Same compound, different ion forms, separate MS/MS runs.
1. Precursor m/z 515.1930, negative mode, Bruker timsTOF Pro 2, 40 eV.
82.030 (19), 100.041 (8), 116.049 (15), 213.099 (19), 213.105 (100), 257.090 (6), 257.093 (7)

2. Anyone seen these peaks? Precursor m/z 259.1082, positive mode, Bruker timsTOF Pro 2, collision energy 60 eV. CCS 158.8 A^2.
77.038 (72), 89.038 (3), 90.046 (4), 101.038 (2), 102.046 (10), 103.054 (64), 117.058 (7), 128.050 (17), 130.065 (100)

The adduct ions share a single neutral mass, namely 258.1001 from 515.1930 as [2M-H]-, 258.1009 from 259.1082 as [M+H]+.
- Which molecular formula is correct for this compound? C14H14N2O3
- Assign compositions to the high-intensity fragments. from the [M+H]+ precursor, 130.065 C9H8N+, 128.050 C9H6N+, 117.058 C8H7N+, 77.038 C6H5+
- Connectivity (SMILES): c1ccc2ccn(CC(=O)N3CC(C(=O)O)C3)c2c1
